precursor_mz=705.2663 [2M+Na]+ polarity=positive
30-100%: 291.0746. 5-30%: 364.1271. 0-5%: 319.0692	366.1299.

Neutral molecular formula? C18H19N3O4
Main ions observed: 364.1271 C18H19N3NaO4+, 291.0746 C15H12N2NaO3+
Rings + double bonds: 11
Connectivity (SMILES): COC(=O)c1cccc(C(=O)NC(C(=O)N(C)C)c2ccccc2)n1
MS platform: Bruker timsTOF Pro 2
Collision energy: 60 eV
CCS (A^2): 249.8
